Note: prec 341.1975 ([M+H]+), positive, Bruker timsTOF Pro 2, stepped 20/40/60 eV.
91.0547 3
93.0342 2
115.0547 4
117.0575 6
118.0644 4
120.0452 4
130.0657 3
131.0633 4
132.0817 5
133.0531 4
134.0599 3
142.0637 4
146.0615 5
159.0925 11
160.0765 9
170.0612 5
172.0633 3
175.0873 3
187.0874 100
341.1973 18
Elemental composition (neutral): C19H24N4O2
For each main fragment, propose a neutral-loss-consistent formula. 187.0874 C11H11N2O+; 172.0633 C10H8N2O+; 170.0612 C11H8NO+; 159.0925 C10H11N2+; 120.0452 C7H6NO+; 118.0644 C8H8N+
Translate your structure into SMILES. c1cc(CNCC2CC(=O)N(C3CC3)C2)n(-c2ccccc2OC)n1
